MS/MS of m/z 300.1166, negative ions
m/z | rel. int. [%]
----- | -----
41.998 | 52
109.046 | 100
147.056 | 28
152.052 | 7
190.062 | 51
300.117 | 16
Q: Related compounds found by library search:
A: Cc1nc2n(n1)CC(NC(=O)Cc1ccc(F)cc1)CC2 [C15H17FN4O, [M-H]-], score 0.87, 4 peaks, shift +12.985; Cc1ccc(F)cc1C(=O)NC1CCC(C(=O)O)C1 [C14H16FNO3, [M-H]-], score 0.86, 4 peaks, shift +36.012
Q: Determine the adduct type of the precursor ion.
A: [M-H]-
Q: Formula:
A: C16H16FN3O2
Q: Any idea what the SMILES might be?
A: O=C(Cc1cccc(F)c1)NC1CCc2n[nH]c(=O)cc2C1
Q: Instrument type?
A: Orbitrap ID-X
Q: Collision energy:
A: NCE 30%
